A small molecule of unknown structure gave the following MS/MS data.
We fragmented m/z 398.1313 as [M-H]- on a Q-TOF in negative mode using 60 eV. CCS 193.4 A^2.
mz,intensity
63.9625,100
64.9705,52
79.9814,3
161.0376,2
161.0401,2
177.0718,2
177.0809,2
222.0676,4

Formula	C18H26ClN3O3S
Smiles	C1CC(S(=O)(=O)NC2CCN(C)CC2)CN(C(=O)c2cccc(Cl)c2)C1
